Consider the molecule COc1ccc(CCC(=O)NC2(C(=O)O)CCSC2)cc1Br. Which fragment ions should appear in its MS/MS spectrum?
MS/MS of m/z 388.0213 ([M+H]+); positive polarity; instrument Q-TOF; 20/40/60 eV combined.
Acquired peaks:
77.039:4% "C6H5+"; 85.011:10% "C4H5S+"; 87.027:10% "C4H7S+"; 102.038:25% "C4H8NS+"; 131.017:32% "C5H7O2S+"; 148.043:64% "C5H10NO2S+"; 198.976:100% "C8H8BrO+"; 342.017:8% "C14H17BrNO2S+"; 388.020:4% "C15H19BrNO4S+"
CCS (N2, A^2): 171.0
